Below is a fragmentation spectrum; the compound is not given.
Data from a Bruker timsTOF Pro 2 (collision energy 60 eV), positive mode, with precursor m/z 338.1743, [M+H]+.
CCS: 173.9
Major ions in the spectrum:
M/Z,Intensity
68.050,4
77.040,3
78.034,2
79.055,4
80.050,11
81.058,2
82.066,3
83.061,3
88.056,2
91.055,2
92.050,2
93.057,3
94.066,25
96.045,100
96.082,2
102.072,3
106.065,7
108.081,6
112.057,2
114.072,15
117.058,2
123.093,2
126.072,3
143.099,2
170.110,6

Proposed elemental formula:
C14H20FN7O2
Inferred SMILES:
Cc1cc(CN2CC(F)CC2CN(C)C(=O)Cn2cnnn2)on1
